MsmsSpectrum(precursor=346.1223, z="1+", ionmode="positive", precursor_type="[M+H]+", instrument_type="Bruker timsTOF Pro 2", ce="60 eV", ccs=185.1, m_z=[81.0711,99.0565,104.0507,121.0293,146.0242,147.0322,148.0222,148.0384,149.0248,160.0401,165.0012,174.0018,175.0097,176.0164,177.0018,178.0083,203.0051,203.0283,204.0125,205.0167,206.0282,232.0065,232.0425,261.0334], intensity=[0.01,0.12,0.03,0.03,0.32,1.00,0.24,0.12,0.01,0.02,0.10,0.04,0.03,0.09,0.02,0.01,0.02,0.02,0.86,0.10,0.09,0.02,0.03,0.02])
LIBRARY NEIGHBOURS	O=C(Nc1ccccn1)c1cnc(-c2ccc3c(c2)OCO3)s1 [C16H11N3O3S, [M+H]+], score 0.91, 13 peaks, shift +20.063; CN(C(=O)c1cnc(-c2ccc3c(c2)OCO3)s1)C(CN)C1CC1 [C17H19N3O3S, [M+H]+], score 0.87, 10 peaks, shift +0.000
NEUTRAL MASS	345.1147
FORMULA	C17H19N3O3S
RDBE	10
SMILES	CC1CC(N)CCN1C(=O)c1cnc(-c2ccc3c(c2)OCO3)s1
